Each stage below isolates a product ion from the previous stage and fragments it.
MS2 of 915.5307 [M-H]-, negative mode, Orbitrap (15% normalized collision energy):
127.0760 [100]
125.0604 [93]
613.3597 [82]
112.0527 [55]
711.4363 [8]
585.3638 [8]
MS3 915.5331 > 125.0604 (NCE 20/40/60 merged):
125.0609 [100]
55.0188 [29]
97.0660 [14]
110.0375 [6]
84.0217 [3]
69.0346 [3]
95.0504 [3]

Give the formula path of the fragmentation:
C47H79O17- -(C40H70O15)-> C7H9O2-
{"formula": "C47H80O17", "smiles": "COC1CC(OC2CC(C3OC(C)(O)C(C)CC3C)OC2C2(C)CCC(C3(C)CCC4(CC(O)C(C)C(C(C)C5OC(O)(CC(=O)O)C(C)C(OC)C5OC)O4)O3)O2)OC(C)C1OC", "reported_from": "Actinomadura yumaensis"}
